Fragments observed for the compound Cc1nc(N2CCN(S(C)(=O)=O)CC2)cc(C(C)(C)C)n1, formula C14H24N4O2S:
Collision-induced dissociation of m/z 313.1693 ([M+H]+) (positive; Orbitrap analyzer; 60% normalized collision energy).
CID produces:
{"mz": [150.067,150.115,164.118,178.134,179.141,192.149,233.176,313.169],
 "intensity": [21,21,34,32,100,60,23,25],
 "ion": ["","C9H14N2+","C9H14N3+","C10H16N3+","C10H17N3+","C11H18N3+","C13H21N4+","C14H25N4O2S+"]}
